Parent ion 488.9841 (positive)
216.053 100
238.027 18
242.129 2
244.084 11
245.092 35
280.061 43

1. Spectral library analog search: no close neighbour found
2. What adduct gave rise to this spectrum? [M+H]+
3. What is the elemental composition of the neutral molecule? C19H15Cl3N2O5S
4. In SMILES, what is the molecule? O=C(O)c1cc2c(Cl)c(N3CCN(S(=O)(=O)c4c(Cl)cccc4Cl)CC3)ccc2o1
5. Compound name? Vonafexor
6. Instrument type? Orbitrap ID-X
7. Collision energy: NCE 30
